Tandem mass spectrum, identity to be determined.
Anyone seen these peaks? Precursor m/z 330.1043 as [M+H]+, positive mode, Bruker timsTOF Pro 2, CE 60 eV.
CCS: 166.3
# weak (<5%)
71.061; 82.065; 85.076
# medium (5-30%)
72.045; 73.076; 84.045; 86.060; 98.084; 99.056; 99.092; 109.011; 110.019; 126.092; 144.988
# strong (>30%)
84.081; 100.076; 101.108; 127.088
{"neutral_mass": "329.0965", "precursor_ion": "C14H21ClN3O2S+", "fragments": "127.088 C6H11N2O+; 101.108 C5H13N2+; 100.076 C5H10NO+; 99.056 C4H7N2O+; 84.081 C5H10N+", "formula": "C14H20ClN3O2S", "rdbe": "6", "groups": "amide; urea; thiophene; aryl chloride", "smiles": "CC(=O)N1CCCN(C(=O)NCCc2ccc(Cl)s2)CC1", "name": "4-acetyl-N-[2-(5-chlorothiophen-2-yl)ethyl]-1,4-diazepane-1-carboxamide"}
